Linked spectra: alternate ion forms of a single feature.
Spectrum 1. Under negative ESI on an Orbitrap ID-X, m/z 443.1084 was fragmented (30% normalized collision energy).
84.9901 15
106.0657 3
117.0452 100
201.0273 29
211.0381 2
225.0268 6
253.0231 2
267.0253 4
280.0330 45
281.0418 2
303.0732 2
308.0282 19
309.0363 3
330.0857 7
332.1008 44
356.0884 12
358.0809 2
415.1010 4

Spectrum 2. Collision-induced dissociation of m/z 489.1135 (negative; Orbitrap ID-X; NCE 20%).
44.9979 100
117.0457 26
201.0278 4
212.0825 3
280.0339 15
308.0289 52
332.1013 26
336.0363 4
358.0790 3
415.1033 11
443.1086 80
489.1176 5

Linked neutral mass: 444.1157 from 443.1084 as [M-H]-, 444.1153 from 489.1135 as [M+HCOO]-
1. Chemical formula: C20H15F3N6O3
2. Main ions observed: from the [M-H]- precursor, 84.9901 CF3O-
3. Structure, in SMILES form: CN(C(=O)Cn1cnc2c(nnn2-c2ccc(OC(F)(F)F)cc2)c1=O)c1ccccc1
